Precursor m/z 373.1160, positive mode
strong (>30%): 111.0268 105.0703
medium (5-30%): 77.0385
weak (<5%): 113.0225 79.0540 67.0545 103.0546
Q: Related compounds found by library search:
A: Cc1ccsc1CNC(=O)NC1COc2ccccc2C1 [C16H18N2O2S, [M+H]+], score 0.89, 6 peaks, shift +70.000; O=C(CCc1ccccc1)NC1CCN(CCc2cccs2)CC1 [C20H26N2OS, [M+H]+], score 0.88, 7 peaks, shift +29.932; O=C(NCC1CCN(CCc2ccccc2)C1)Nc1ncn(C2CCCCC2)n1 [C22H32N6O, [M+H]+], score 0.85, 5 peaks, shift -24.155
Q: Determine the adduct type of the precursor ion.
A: [M+H]+
Q: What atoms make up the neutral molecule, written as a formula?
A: C18H20N4OS2
Q: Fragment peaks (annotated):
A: 111.0268 C6H7S+, 105.0703 C8H9+, 77.0385 C6H5+
Q: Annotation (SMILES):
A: Cc1ccccc1CNC(=O)CSc1nncn1CCc1cccs1
Q: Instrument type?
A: Bruker timsTOF Pro 2
Q: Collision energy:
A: 40 eV
Q: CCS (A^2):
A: 189.8
